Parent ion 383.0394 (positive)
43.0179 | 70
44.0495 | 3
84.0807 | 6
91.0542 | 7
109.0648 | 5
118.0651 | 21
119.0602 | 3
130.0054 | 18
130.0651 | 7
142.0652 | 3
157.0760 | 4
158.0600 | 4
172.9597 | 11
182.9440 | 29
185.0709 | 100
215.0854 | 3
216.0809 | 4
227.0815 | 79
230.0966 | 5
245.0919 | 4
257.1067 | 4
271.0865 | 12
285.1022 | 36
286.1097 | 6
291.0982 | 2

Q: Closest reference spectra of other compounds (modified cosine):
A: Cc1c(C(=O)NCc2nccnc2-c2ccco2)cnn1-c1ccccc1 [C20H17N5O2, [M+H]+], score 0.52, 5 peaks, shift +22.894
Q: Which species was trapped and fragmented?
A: [M+H]+
Q: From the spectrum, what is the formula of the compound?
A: C19H15BrN2O2
Q: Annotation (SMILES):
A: CC(=O)c1nn(-c2cccc(C)c2)cc1C(=O)c1cccc(Br)c1
Q: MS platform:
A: Orbitrap ID-X
Q: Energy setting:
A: NCE 60
